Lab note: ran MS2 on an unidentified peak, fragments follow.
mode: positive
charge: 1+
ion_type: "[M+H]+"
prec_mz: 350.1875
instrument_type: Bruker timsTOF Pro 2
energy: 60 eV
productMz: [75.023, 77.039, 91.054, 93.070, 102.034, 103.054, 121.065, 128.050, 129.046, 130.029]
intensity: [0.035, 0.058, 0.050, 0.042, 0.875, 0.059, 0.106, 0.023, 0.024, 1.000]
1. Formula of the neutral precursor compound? C21H23N3O2
2. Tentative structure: c1cc(C#N)ccc1C(=O)Nc1ccc(CCN2CCC(O)CC2)cc1
